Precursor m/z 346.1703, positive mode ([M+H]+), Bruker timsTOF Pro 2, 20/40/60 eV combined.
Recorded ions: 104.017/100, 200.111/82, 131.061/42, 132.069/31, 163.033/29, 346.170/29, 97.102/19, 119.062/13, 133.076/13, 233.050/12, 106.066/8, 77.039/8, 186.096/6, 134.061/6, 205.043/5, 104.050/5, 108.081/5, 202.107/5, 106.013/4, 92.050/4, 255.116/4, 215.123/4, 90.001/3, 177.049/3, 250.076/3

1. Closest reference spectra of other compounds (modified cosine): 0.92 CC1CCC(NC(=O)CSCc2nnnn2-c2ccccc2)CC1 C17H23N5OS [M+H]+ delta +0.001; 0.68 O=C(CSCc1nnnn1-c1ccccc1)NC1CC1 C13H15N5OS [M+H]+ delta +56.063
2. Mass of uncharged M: 345.1623
3. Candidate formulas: C17H23N5OS (+2.0 ppm), C9H22ClF2N9O (+7.6 ppm), C17H20FN5O2 (+8.5 ppm), C21H25ClFN (-8.5 ppm); 45 CHNOPSFCl formulas within 10 ppm
4. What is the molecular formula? C17H23N5OS
5. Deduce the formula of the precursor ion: C17H24N5OS+
6. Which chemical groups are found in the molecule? amide; thioether; benzene ring
7. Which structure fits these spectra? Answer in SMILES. C(=O)(CSCc1nnnn1-c1ccccc1)NC1CCCCC1C
8. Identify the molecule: N-(2-methylcyclohexyl)-2-{[(1-phenyl-1H-1,2,3,4-tetrazol-5-yl)methyl]sulfanyl}acetamide
